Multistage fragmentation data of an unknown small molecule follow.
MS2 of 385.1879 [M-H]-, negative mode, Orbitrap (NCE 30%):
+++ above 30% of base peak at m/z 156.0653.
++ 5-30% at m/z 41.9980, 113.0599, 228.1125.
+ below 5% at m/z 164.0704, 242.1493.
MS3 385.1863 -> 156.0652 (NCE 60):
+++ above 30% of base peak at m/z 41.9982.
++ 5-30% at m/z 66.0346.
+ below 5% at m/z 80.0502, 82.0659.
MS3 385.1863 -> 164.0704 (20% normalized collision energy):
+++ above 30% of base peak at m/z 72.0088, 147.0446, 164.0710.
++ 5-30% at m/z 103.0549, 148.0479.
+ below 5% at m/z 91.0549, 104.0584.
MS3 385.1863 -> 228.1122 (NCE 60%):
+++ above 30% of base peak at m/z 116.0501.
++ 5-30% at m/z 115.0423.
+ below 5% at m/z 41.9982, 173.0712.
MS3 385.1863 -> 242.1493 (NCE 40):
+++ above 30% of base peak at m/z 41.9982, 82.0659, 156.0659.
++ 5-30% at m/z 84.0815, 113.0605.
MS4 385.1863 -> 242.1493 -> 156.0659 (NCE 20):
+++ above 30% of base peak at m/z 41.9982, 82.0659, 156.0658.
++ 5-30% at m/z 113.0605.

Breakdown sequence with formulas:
C20H25N4O4- -(C10H9N2)-> C10H16N2O4-
C20H25N4O4- -(C9H5NO)-> C11H20N3O3- -(C4H10N2)-> C7H10NO3-
Proposed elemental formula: C20H26N4O4
Connectivity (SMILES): CCC(C)C(NC(=O)N1CCN(C(=O)c2cc3ccccc3[nH]2)CC1)C(=O)O
